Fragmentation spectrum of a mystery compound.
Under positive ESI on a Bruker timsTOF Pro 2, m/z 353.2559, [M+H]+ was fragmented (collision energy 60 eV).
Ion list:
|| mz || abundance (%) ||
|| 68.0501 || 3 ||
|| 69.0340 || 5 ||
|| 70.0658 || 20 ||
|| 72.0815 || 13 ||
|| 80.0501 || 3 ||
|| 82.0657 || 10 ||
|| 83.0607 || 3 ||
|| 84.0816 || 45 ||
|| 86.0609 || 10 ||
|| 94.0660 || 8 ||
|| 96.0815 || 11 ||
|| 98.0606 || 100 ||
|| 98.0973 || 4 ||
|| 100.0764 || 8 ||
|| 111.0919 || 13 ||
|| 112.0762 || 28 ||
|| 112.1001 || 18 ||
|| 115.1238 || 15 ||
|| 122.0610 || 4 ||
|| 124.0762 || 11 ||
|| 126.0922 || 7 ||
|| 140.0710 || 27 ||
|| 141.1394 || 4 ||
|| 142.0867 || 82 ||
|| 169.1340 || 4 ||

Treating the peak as [M+H]+ leaves a neutral of 353.2559 - 1.0073 = 352.2486 Da.
A 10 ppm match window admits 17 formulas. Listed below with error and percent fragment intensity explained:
C11H32N10OS +1.4 ppm, 94%
C18H32N4O3 +3.4 ppm, 100%
C13H30F2N8O -6.9 ppm, 94%
Fragment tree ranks C18H32N4O3 first (+3.4 ppm, RDBE 5).
Fragment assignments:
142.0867 C7H12NO2+, loss of C11H21N3O
140.0710 C7H10NO2+, loss of C11H23N3O
112.1001 C6H12N2+, loss of C12H21N2O3
112.0762 C6H10NO+, loss of C12H23N3O2
98.0606 C5H8NO+, loss of C13H25N3O2
84.0816 C5H10N+, loss of C13H23N3O3
70.0658 C4H8N+, loss of C14H25N3O3; pyrrolinium (proline/pyrrolidine immonium)
Structural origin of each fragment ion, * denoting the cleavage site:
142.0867 *CC(O)CN1CCCC1=O
140.0710 *CC(O)CN1CCCC1=O
112.0762 *CC(=O)N1CCCC1
70.0658 *N1CCCC1
ID: O=C(CN1CCCN(CC(O)CN2CCCC2=O)CC1)N1CCCC1  FORMULA: C18H32N4O3
